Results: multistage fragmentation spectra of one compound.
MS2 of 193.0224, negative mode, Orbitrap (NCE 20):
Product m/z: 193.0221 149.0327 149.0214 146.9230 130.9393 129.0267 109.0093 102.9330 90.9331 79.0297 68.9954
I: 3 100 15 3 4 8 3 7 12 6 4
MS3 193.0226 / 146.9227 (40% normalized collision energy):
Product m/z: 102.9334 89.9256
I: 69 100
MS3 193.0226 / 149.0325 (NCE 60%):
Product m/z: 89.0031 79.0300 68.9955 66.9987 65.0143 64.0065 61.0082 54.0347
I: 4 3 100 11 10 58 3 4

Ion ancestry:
C6H4F3N2O2-, minus CO2 gives C5H4F3N2-
Note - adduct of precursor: [M-H]-. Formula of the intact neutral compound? C6H5F3N2O2. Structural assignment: Cn1ncc(C(=O)O)c1C(F)(F)F.
